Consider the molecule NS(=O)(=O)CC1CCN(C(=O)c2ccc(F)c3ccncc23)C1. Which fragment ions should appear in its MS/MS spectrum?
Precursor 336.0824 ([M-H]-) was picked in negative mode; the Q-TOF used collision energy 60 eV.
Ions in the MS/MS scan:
LARGE (>30%): 79.981 [H2NO2S-], 78.974 [HNO2S-]. MEDIUM (5-30%): 146.042 [C9H5FN-], 63.963 [O2S-], 120.025, 61.971 [NOS-]. SMALL (<5%): 64.972, 200.039, 100.020, 126.035 [C9H4N-].
CCS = 176.6
